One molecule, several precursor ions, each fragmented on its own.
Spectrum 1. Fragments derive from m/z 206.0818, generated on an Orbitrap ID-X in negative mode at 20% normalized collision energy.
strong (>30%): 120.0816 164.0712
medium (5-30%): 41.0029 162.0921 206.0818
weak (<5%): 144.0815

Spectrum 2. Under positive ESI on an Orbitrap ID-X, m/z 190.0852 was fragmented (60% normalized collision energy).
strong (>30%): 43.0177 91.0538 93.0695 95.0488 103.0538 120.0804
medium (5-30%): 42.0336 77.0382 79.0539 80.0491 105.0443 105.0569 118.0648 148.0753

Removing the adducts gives 207.0891 from 206.0818 as [M-H]-; 207.0885 from 190.0852 as [M+H-H2O]+.
1. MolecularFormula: C11H13NO3
2. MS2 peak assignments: from the [M+H-H2O]+ precursor, 120.0804 C8H10N+, 103.0538 C8H7+, 93.0695 C7H9+, 91.0538 C7H7+, 43.0177 C2H3O+
3. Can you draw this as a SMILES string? CC(=O)Nc1c(C)cc(C)cc1C(=O)O
4. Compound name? 2-acetamido-3,5-dimethylbenzoic acid
